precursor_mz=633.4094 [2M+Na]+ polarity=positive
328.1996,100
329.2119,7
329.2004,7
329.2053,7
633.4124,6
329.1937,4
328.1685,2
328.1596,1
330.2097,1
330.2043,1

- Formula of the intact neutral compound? C17H27N3O2
- Which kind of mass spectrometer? Bruker timsTOF Pro 2
- Collision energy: 20 eV
- CCS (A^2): 274.8
